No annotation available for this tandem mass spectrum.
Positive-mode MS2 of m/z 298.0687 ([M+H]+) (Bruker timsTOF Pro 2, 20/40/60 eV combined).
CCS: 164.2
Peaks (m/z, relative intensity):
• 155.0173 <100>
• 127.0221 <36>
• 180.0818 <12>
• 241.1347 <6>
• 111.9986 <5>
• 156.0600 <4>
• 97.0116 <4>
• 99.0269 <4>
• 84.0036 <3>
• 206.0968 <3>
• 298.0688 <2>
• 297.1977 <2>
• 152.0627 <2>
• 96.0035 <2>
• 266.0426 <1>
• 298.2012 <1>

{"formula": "C12H15N3O2S2", "smiles": "O(C)C(=O)c1ccc(CSc2nnc(CCC)[nH]2)s1"}
